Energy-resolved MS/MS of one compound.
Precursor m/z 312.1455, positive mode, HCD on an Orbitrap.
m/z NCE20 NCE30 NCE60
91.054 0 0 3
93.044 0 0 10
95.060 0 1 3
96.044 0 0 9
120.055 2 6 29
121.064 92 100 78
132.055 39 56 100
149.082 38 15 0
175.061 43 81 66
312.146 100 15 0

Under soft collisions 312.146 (C16H18N5O2+) leads; under hard collisions 132.055 (C7H6N3+) leads.
What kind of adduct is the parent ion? [M+H]+. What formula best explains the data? C16H17N5O2. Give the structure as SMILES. COc1ccc(CNC(=O)NCc2nnc3ccccn23)cc1.
